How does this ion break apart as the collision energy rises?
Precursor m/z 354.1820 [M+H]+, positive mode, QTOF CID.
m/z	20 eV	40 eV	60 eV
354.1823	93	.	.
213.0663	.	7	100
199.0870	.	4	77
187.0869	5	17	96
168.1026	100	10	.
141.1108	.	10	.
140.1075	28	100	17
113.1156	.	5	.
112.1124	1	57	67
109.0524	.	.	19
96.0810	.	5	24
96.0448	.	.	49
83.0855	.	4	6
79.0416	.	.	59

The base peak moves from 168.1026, C9H14NO2+, at the lowest energy to 213.0663, C12H9N2O2+, at the highest.
FRAGMENTS	213.0663 C12H9N2O2+, 199.0870 C12H11N2O+, 187.0869 C11H11N2O+, 168.1026 C9H14NO2+, 140.1075 C8H14NO+, 112.1124 C7H14N+, 109.0524 C6H7NO+, 96.0810 C6H10N+
FORMULA	C20H23N3O3
SMILES	O=C(CN1CCCCCCC1=O)Nc1ccc(Oc2ccncc2)cc1
NAME	2-(2-oxoazocan-1-yl)-N-[4-(pyridin-4-yloxy)phenyl]acetamide
